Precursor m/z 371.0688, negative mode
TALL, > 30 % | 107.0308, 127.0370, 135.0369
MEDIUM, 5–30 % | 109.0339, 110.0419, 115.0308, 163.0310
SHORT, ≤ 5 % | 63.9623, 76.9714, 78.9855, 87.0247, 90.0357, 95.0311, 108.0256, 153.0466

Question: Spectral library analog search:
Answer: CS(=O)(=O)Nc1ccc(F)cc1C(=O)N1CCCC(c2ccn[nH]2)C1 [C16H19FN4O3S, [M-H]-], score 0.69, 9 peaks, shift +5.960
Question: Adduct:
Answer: [M-H]-
Question: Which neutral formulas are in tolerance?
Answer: C16H15F3N2O3S (+1.4 ppm), C17H14FN4O3P (-7.2 ppm), C14H14F6N2OS (+8.0 ppm); 168 CHNOPSFCl formulas within 10 ppm
Question: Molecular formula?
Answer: C16H15F3N2O3S
Question: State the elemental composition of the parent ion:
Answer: C16H14F3N2O3S-
Question: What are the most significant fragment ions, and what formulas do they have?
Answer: 163.0310 C8H4FN2O-, 135.0369 C7H4FN2-, 127.0370 C7H5F2-, 107.0308 C7H4F-, 76.9714 CHO2S-
Question: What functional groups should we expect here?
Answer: amide; aniline nitrogen; sulfonamide; benzene ring; aryl fluoride
Question: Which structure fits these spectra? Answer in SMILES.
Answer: CS(=O)(=O)Nc1ccc(F)cc1C(=O)NCCc1cc(F)ccc1F
Question: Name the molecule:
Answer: N-[2-(2,5-difluorophenyl)ethyl]-5-fluoro-2-methanesulfonamidobenzamide
Question: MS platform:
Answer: Bruker timsTOF Pro 2
Question: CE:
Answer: 60 eV
Question: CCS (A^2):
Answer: 178.2
